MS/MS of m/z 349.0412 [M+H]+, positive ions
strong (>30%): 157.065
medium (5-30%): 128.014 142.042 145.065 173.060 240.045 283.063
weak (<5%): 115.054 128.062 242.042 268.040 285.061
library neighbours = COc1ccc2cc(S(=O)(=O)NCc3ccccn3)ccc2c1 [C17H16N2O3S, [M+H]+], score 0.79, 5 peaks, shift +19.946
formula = C16H13ClN2O3S
smiles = O=S(=O)(Nc1ccc(Cl)cn1)c1ccc2cc(OC)ccc2c1
name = N-(5-chloropyridin-2-yl)-6-methoxynaphthalene-2-sulfonamide
instrument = Bruker timsTOF Pro 2
collision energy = 40 eV
ccs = 181.1
